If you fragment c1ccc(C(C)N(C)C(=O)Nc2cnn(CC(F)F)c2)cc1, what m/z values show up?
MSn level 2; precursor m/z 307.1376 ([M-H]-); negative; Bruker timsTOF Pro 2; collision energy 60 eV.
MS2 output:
intense	108.0209 [C4H2N3O-]
moderate	77.0413; 80.0260; 81.0343; 116.0533; 132.0195 [C6H2N3O-]
